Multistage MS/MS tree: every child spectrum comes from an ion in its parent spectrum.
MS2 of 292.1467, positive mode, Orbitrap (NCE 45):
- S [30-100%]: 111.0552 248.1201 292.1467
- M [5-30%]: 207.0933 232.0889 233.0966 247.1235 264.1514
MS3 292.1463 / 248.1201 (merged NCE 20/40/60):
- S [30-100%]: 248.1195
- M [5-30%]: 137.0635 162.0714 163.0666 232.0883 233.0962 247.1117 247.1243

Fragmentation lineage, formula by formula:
C15H19FN3O2+, minus C2H4O gives C13H15FN3O+
1. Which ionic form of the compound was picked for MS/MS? [M+H]+
2. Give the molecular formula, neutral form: C15H18FN3O2
3. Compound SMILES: CC1CC(=O)NN=C1c1ccc(N2CCOCC2)c(F)c1
